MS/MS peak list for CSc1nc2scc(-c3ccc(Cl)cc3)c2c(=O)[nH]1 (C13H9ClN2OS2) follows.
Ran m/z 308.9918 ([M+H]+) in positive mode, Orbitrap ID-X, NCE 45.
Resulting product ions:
<pre>
> 74.005=23
> 170.955=76
> 201.024=39
> 235.993=57
> 260.988=100
> 308.992=53
</pre>
